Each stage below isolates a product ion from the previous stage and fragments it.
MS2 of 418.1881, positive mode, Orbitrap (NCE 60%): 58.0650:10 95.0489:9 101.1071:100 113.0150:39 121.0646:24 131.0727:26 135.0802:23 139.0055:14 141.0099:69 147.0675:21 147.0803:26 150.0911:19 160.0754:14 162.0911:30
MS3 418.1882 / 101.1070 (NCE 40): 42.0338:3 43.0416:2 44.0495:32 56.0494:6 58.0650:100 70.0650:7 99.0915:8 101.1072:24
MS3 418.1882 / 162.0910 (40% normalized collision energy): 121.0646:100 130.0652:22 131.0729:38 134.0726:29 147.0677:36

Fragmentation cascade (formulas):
C22H29ClN3O3+, minus C17H16ClNO3 gives C5H13N2+
C22H29ClN3O3+, minus C12H17ClN2O2 gives C10H12NO+
Question: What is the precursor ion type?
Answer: [M+H]+
Question: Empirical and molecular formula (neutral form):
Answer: C22H28ClN3O3
Question: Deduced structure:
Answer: COc1ccc(C(CNC(=O)COc2ccc(Cl)cc2)N2CCN(C)CC2)cc1
